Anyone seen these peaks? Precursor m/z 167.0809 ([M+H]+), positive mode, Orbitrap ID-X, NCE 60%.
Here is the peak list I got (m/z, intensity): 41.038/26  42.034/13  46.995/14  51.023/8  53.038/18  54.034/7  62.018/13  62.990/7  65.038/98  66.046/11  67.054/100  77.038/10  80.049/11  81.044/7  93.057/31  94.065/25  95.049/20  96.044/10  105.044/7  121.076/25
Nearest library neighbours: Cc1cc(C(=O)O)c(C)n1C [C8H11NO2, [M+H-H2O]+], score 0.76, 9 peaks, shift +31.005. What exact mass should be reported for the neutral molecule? 166.0742. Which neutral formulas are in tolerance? C8H10N2O2 (-3.6 ppm). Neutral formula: C8H10N2O2. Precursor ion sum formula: C8H11N2O2+. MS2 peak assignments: 121.076 C7H9N2+, 105.044 C6H5N2+, 93.057 C6H7N+, 81.044 C4H5N2+, 41.038 C3H5+. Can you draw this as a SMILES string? O=C(O)Cn1cc(C2CC2)cn1.
